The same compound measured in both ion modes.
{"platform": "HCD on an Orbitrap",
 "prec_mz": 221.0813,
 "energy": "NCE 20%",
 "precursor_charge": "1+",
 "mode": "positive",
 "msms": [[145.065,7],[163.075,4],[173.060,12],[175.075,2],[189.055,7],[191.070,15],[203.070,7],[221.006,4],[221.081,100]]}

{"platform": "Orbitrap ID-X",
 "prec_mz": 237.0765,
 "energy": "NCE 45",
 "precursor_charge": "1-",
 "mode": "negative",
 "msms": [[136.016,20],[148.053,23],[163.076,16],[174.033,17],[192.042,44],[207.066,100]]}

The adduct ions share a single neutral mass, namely 238.0846 from 221.0813 as [M+H-H2O]+; 238.0838 from 237.0765 as [M-H]-.
Q: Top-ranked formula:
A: C12H14O5
Q: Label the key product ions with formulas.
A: from the [M+H-H2O]+ precursor, 203.070 C12H11O3+; 191.070 C11H11O3+; 189.055 C11H9O3+; 173.060 C11H9O2+; 145.065 C10H9O+
Q: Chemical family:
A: Benzenoids / Tetralins
Q: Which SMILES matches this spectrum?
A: COc1cc2c(c(O)c1CO)C(=O)CCC2O
